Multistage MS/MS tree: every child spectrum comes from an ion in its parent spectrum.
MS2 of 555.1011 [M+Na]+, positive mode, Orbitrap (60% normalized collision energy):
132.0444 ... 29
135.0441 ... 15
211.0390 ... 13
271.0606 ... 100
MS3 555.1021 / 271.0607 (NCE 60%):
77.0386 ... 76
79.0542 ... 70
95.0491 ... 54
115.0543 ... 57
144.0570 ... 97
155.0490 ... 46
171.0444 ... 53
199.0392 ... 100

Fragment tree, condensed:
C27H20N2NaO10+, minus C12H9N2NaO5 gives C15H11O5+
FORMULA: C27H20N2O10
NAME: Dethiosecoemestrin
SMILES: COc1ccc(C(=O)OC2C=COC=C3C=C4C(=O)N(C)C(=O)C(=O)N4C32)cc1Oc1cc(C=O)ccc1O
MAIN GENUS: Aspergillus
